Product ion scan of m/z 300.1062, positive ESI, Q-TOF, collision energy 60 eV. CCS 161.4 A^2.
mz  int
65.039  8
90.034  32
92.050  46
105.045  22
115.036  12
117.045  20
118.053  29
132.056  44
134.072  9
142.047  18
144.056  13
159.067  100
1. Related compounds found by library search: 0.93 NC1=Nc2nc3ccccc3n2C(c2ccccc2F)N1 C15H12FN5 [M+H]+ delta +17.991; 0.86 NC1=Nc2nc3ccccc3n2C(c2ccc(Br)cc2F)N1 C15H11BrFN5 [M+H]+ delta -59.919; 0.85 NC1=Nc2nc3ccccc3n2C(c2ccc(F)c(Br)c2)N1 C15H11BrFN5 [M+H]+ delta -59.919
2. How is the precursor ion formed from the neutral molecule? [M+H]+
3. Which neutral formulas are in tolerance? C12H12F3N5O (-1.6 ppm), C15H11F2N5 (+2.2 ppm), C17H17NO2S (+3.1 ppm); 35 CHNOPSFCl formulas within 10 ppm
4. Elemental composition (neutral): C15H11F2N5
5. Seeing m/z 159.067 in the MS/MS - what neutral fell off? C7H5F2N
6. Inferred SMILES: NC1=Nc2nc3ccccc3n2C(c2ccc(F)cc2F)N1
